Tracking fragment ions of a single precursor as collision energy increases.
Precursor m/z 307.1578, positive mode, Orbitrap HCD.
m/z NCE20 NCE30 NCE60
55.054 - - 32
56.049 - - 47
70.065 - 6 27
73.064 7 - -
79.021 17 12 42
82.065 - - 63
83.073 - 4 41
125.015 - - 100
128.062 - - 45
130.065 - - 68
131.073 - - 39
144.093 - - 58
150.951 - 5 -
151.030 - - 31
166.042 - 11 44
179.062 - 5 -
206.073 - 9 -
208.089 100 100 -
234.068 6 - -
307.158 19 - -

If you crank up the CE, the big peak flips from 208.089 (C12H15ClN+) to 125.015 (C7H6Cl+).
adduct: [M+H-H2O]+
fragments: 208.089 C12H15ClN+; 166.042 C9H9ClN+; 151.030 C9H8Cl+; 144.093 C11H12+; 128.062 C10H8+; 125.015 C7H6Cl+; 83.073 C5H9N+; 82.065 C5H8N+
formula: C17H25ClN2O2
smiles: CC(C)CNC(=O)N1CCC(C(O)c2ccc(Cl)cc2)CC1
